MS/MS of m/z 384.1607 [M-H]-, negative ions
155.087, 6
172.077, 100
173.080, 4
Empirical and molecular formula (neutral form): C25H23NO3
Molecular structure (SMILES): O=C(O)C(CNC(=O)C1C2Cc3ccccc3C21)Cc1ccc2ccccc2c1
Which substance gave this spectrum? 3-({1H,1aH,6H,6aH-cyclopropa[a]inden-1-yl}formamido)-2-[(naphthalen-2-yl)methyl]propanoic acid
Instrument: Bruker timsTOF Pro 2
Collision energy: 40 eV
CCS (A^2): 206.1
